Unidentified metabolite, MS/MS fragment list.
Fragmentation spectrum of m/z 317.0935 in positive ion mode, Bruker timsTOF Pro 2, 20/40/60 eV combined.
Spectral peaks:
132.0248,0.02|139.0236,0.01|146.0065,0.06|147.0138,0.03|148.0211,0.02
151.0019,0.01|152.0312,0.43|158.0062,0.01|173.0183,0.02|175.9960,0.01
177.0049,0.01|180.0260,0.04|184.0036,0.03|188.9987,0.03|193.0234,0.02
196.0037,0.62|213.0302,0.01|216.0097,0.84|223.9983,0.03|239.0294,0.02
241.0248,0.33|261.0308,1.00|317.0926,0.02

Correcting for [M+H]+, the parent compound comes out at 317.0935 - 1.0073 = 316.0862 Da.
69 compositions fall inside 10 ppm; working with C14H15F3N2OS (+1.6 ppm; RDBE 7).
Given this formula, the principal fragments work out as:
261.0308 C10H8F3N2OS+, loss of butene (C4H8)
241.0248 C10H7F2N2OS+, loss of C4H9F
223.9983 C10H4F2NOS+, loss of C4H12FN
216.0097 C9H5F3NS+, loss of C5H11NO
188.9987 C8H4F3S+, loss of C6H12N2O
152.0312 C8H4F2N+, loss of C6H12FNOS
147.0138 C8H5NS+, loss of C6H11F3NO
The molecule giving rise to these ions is CC(C)(C)NC(=O)CSc1ccc(C#N)c(C(F)(F)F)c1 (C14H15F3N2OS).
